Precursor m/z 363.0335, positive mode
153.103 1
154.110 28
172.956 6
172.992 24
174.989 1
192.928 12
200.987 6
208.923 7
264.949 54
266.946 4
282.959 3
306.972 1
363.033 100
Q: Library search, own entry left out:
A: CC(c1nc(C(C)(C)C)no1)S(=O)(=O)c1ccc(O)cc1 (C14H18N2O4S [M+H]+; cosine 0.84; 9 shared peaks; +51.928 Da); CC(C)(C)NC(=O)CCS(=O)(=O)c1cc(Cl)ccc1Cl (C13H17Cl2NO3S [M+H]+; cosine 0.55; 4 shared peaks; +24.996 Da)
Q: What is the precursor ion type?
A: [M+H]+
Q: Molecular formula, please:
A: C14H16Cl2N2O3S
Q: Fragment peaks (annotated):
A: 208.923 C6H3Cl2O2S+, 192.928 C6H3Cl2OS+, 154.110 C8H14N2O+
Q: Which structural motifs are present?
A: sulfone, benzene ring, aryl chloride
Q: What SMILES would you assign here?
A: CC(c1nc(C(C)(C)C)no1)S(=O)(=O)c1ccc(Cl)c(Cl)c1
Q: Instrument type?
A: Bruker timsTOF Pro 2
Q: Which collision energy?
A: 20 eV
Q: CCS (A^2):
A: 180.8
